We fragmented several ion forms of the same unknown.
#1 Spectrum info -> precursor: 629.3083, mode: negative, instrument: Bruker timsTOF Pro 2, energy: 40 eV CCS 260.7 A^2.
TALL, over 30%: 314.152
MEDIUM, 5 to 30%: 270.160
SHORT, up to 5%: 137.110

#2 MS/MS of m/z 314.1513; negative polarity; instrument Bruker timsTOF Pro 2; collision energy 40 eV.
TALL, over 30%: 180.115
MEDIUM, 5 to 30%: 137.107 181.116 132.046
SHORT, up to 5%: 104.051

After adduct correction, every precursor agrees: 315.1578 from 629.3083 as [2M-H]-; 315.1586 from 314.1513 as [M-H]-.
1. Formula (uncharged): C17H21N3O3
2. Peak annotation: from the [2M-H]- precursor, 314.152 C17H20N3O3-; 270.160 C16H20N3O-; 137.110 C8H13N2-
3. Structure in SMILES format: Cn1nc(C(C)(C)C)cc1C(=O)NCc1cccc(C(=O)O)c1
